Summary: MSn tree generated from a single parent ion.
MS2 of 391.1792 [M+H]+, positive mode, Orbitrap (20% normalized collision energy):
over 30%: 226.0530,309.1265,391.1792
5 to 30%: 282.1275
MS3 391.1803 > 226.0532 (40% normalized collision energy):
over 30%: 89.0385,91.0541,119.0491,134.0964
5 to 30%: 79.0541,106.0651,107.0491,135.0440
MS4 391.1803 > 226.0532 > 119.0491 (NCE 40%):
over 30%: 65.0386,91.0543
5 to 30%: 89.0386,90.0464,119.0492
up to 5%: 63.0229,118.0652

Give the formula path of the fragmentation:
C19H27N4O3S+ -(C9H15N3)-> C10H12NO3S+ -(C2H5NO2S)-> C8H7O+
Molecular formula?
C19H26N4O3S
Putative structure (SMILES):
CCNS(=O)(=O)c1ccc(C)c(C(=O)N2CCCCC2c2ccnn2C)c1
